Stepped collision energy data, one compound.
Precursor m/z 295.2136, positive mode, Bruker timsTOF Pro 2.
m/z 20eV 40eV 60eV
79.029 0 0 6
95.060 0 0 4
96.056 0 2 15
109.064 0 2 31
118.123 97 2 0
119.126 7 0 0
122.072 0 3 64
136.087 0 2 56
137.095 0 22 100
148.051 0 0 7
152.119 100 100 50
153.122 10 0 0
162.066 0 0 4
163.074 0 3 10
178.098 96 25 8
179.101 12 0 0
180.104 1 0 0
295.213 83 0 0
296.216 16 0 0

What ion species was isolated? [M+H]+
Major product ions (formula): 178.098 C9H12N3O+; 152.119 C8H14N3+; 136.087 C7H10N3+; 118.123 C6H16NO+; 109.064 C7H9O+; 96.056 C4H6N3+
Determine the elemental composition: C15H26N4O2
Translate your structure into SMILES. CC(C)(C)c1ccc(NC(=O)NC(CO)C(C)(C)C)nn1
